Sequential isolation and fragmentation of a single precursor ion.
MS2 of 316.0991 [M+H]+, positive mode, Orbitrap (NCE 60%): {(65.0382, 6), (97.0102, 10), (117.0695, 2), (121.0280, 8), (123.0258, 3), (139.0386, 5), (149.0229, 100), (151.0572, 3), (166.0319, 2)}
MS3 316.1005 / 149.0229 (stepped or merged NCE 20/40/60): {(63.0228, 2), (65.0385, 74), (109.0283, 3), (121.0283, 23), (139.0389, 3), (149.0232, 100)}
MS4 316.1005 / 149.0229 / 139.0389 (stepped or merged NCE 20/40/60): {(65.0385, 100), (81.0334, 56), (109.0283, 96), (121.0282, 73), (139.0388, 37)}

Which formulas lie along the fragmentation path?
C17H18NO3S+, minus C9H13NS gives C8H5O3+
Anyone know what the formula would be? C17H17NO3S
Inferred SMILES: O=C(c1ccc2c(c1)OCO2)N1CCC(c2cccs2)CC1
